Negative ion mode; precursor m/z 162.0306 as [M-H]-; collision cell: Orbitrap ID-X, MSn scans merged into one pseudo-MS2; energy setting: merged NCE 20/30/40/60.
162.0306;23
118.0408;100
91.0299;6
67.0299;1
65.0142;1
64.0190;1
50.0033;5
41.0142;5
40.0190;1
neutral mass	163.0382
formula	C7H5N3O2
smiles	O=C(O)c1cnc2nc[nH]c2c1
name	3H-IMIDAZO[4,5-B]PYRIDINE-6-CARBOXYLIC ACID
